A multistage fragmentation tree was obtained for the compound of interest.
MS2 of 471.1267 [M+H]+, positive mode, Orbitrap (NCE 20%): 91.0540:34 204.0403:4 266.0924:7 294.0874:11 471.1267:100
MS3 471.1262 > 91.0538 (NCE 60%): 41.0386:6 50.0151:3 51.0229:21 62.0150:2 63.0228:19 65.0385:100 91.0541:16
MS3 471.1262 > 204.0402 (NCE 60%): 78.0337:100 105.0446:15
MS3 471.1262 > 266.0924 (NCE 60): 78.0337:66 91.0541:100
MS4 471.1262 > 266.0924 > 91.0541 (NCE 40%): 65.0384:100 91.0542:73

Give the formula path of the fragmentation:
C23H18F3N4O4+ -(C16H11F3N4O4)-> C7H7+
C23H18F3N4O4+ -(C14H12F3NO)-> C9H6N3O3+
C23H18F3N4O4+ -(C8H6F3NO2)-> C15H12N3O2+ -(C8H5N3O2)-> C7H7+
1. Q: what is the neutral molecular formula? C23H17F3N4O4
2. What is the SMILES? c1cc(OC(F)(F)F)ccc1NC(=O)Cn1c(=O)n(Cc2ccccc2)c(=O)c2ncccc21
